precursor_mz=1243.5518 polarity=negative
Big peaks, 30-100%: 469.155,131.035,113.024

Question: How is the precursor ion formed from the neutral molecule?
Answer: [M+Cl]-
Question: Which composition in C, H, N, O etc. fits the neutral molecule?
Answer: C57H92O27
Question: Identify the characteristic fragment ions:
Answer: 113.024 = hexuronic-acid or hexose ring fragment
Question: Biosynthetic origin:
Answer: Terpenoids > Triterpenoids
Question: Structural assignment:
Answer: OC1C(O)C(OC2C(OC(=O)C34CCC(C)(C)CC3C3=CCC5C6(C)CC(O)C(OC7OC(CO)C(O)C(O)C7O)C(C)(CO)C6C(O)CC5(C)C3(C)CC4)OCC(O)C2O)OC(C)C1OC1OCC(O)C(OC2OCC(O)(CO)C2O)C1O
Question: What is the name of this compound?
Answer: Butyroside A
Question: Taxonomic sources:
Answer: Diploknema butyracea, Argania spinosa
Question: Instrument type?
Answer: Orbitrap ID-X
Question: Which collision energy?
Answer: NCE 30
